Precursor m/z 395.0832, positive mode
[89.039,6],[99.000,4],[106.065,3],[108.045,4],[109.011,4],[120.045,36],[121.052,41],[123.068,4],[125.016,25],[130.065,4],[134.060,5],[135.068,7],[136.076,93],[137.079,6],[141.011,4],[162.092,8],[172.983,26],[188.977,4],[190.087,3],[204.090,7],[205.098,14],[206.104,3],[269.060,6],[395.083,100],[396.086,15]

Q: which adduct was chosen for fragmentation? [M+H]+. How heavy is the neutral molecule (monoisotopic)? 394.0754. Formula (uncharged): C18H19ClN2O4S. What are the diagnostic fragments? 125.016 = chlorobenzyl. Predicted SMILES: COc1ccccc1N1CCC(NS(=O)(=O)c2ccc(C)cc2Cl)C1=O. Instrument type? Bruker timsTOF Pro 2. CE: stepped 20/40/60 eV. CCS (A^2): 188.1.
